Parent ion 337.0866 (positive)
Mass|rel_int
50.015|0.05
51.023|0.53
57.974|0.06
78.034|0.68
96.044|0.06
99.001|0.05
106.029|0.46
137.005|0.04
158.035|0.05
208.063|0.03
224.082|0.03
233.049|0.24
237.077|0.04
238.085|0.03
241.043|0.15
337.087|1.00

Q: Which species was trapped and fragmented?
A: [M+H]+
Q: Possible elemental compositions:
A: C16H12N6OS (0.0 ppm), C11H19ClF2O7 (+1.7 ppm), C13H10F2N6O3 (+3.2 ppm); 50 CHNOPSFCl formulas within 5 ppm
Q: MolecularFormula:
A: C16H12N6OS
Q: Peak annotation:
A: 106.029 C6H4NO+, 78.034 C5H4N+
Q: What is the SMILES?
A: Cc1nnc2sc(-c3cccc(NC(=O)c4cccnc4)c3)nn12
Q: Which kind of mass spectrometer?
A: Orbitrap ID-X, MSn scans merged into one pseudo-MS2
Q: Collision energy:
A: NCE 20/40/45/60 merged
